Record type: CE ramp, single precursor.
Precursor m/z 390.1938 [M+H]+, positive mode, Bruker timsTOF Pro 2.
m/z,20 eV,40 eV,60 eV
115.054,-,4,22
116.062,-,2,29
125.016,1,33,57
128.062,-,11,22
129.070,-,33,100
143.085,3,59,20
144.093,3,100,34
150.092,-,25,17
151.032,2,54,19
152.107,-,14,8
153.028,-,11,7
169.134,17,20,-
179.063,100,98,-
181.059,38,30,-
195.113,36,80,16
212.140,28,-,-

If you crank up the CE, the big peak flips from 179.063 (C11H12Cl+) to 129.070 (C10H9+).
{"fragments": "212.140 C10H18N3O2+; 195.113 C10H15N2O2+; 179.063 C11H12Cl+; 169.134 C9H17N2O+; 152.107 C9H14NO+; 151.032 C9H8Cl+; 150.092 C9H12NO+; 144.093 C11H12+", "formula": "C21H28ClN3O2", "smiles": "CC1CC1C(NC(=O)N1CCCCC1C1CNC(=O)C1)c1ccc(Cl)cc1"}
